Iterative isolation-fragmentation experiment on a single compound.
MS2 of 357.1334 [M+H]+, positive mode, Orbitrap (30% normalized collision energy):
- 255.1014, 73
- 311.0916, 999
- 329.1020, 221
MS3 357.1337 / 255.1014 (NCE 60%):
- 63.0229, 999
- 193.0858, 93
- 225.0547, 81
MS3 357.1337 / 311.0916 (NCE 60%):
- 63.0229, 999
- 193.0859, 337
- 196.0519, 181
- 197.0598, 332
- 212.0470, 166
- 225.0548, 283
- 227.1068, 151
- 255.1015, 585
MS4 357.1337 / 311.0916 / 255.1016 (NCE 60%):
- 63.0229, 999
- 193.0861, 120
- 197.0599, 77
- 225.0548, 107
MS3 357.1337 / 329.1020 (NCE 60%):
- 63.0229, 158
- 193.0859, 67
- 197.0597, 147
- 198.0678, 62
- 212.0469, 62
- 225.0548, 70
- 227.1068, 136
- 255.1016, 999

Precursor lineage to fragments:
C20H21O6+, minus C4H6O3 gives C16H15O3+
C20H21O6+, minus C2H6O gives C18H15O5+, minus C2O2 gives C16H15O3+
C20H21O6+, minus C2H4 gives C18H17O6+
FORMULA	C20H20O6
SMILES	CCCc1cc2c(=O)c(-c3ccc(C(=O)OCC)o3)coc2cc1OC
